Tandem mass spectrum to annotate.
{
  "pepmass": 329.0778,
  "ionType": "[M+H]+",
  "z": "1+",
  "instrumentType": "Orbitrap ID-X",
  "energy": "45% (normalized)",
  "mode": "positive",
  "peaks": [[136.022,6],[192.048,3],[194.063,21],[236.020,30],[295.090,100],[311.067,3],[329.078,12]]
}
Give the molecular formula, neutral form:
C17H16N2OS2
Q: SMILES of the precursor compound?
CC1CCc2sc3nc(S)n(-c4ccccc4)c(=O)c3c2C1
